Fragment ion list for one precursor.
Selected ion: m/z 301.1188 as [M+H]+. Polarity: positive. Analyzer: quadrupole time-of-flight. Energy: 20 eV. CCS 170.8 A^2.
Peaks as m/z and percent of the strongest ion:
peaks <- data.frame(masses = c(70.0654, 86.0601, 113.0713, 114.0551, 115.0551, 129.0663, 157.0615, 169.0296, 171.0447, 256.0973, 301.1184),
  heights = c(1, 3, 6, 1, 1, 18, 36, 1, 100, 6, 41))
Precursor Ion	C16H17N2O4+
Formula	C16H16N2O4
Rdbe	10
Smiles	NC(=O)C1(O)CCN(C(=O)c2ccc(-c3ccccc3)o2)C1
